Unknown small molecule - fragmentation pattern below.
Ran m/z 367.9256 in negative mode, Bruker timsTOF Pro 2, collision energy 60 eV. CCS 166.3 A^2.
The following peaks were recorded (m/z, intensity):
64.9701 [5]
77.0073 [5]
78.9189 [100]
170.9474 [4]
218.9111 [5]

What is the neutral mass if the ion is [M-H]-? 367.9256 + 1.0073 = 368.9329 Da.
Elemental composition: C10H12BrNO5S2, -3.1 ppm, RDBE 5.
Subformula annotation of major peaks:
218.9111 C6H4BrO2S-, loss of C4H7NO3S
78.9189 Br-, loss of C10H11NO5S2; bromide
77.0073 C2H5OS-, loss of C8H6BrNO4S
64.9701 HO2S-, loss of C10H10BrNO3S
Fragment-to-structure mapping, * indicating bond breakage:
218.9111 *c1cc(Br)cc(S(*)(=O)=O)c1
77.0073 *CS(C)=O
Pretty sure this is CS(=O)CCNS(=O)(=O)c1cc(Br)cc(C(=O)O)c1 - formula checks out as C10H12BrNO5S2.
